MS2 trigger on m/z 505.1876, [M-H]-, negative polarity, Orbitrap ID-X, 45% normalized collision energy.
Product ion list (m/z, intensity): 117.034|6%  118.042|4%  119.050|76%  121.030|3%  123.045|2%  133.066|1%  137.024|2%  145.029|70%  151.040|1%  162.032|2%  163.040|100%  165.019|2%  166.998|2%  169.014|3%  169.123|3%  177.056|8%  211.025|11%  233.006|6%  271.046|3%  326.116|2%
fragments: 177.056 C10H9O3-, 163.040 C9H7O3-, 145.029 C9H5O2-, 119.050 C8H7O-, 118.042 C8H6O-, 117.034 C8H5O-
formula: C29H30O8
class: Lignans, neolignans and related compounds > Furanoid lignans > Tetrahydrofuran lignans
smiles: COc1cc(CC2COC(c3ccc(O)c(OC)c3)C2COC(=O)C=Cc2ccc(O)cc2)ccc1O
name: Lariciresinol p-coumarate
reported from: Larix gmelinii
